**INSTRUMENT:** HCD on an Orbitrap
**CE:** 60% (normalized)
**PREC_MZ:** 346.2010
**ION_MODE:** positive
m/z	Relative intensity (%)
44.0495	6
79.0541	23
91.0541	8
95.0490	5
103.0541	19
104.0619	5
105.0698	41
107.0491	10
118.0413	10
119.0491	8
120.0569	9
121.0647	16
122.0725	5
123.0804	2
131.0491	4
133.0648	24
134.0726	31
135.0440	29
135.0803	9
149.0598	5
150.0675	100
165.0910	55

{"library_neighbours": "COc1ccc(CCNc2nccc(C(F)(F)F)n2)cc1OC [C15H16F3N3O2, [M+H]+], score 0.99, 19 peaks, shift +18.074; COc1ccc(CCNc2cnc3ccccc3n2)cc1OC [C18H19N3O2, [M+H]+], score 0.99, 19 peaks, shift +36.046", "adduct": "[M+H]+", "candidate_formulas": "C20H27NO4 (-0.8 ppm), C14H28N5O3P (+2.2 ppm), C13H27N7O2S (-2.8 ppm), C17H28FNO5 (-4.1 ppm), C21H23N5 (-4.7 ppm); 17 CHNOPSFCl formulas within 5 ppm", "formula": "C20H27NO4", "diagnostic_ions": "121.0647 = methoxybenzyl; 107.0491 = hydroxybenzyl", "class": "Benzene and substituted derivatives / Methoxybenzenes", "smiles": "c1(C)cccc(OCC(O)CNCCc2ccc(OC)c(OC)c2)c1", "name": "Bevantolol"}
